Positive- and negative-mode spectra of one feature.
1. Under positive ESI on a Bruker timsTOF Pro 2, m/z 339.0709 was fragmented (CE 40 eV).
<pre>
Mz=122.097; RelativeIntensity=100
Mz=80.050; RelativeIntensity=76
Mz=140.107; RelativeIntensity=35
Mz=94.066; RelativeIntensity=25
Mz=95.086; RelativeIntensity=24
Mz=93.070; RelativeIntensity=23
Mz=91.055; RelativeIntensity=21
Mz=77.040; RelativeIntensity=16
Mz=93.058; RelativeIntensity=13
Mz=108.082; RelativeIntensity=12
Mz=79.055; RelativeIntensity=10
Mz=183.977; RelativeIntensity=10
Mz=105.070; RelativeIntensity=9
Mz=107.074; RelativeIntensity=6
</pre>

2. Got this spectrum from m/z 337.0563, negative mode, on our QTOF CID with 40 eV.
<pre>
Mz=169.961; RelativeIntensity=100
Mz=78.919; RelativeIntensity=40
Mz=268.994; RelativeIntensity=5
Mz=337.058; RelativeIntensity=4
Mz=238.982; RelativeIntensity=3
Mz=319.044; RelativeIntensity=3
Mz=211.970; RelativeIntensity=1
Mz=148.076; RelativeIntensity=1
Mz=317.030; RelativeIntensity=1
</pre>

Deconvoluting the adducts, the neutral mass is 338.0636 from 339.0709 as [M+H]+; 338.0636 from 337.0563 as [M-H]-.
- Neutral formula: C15H19BrN2O2
- What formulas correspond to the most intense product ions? from the [M-H]- precursor, 268.994 C10H10BrN2O2-, 238.982 C9H8BrN2O-, 169.961 C6H5BrN-, 78.919 Br-
- Elucidated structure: O=C(CN1CC(O)CC1C1CC1)Nc1ccc(Br)cc1
